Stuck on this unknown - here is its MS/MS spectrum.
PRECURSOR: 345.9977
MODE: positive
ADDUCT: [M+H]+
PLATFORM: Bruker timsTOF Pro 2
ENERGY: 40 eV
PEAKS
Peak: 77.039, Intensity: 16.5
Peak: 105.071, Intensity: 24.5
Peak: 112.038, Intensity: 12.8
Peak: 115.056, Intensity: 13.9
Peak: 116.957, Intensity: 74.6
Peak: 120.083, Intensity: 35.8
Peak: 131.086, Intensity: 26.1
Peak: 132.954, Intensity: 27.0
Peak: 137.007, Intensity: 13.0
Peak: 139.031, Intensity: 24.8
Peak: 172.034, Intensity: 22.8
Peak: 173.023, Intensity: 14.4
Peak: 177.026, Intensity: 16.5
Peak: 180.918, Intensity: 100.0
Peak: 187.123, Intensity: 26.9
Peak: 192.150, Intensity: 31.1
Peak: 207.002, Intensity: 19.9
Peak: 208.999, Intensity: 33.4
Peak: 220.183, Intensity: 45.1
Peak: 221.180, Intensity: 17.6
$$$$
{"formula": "C13H12ClNO4S2", "smiles": "O=C(O)C(Cc1ccccc1)NS(=O)(=O)c1ccc(Cl)s1"}
